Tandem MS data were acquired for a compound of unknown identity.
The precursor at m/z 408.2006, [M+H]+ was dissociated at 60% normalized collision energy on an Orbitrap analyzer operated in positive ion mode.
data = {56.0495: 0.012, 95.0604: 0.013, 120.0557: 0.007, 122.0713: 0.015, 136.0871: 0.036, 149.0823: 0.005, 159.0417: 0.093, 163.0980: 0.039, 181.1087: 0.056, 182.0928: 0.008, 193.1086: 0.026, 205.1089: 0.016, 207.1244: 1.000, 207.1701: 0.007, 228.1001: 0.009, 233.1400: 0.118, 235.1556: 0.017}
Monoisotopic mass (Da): 407.1933. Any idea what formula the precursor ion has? C20H25F3N5O+. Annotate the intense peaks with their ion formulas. 233.1400 C12H17N4O+, 207.1244 C10H15N4O+, 181.1087 C8H13N4O+, 163.0980 C8H11N4+, 159.0417 C8H6F3+. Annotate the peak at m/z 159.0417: C8H6F3+. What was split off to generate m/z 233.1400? C8H8F3N. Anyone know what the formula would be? C20H24F3N5O. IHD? 10. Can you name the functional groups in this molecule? tertiary amine; benzene ring; piperazine; morpholine; pyrimidine; trifluoromethyl. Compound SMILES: C1CN(c2nccc(N3CCOCC3)n2)CCN1Cc1cccc(C(F)(F)F)c1.
